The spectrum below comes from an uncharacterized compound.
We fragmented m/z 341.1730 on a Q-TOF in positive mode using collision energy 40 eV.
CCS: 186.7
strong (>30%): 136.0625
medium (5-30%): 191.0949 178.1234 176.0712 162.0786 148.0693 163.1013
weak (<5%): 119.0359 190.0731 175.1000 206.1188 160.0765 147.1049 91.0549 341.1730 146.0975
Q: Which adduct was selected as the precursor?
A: [M+H]+
Q: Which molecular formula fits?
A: C17H20N6O2
Q: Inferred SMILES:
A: COc1c(C)ccc(NC(=O)C(C)n2cnc3c(N)ncnc32)c1C
Q: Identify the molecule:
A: 2-(6-amino-9H-purin-9-yl)-N-(3-methoxy-2,4-dimethylphenyl)propanamide
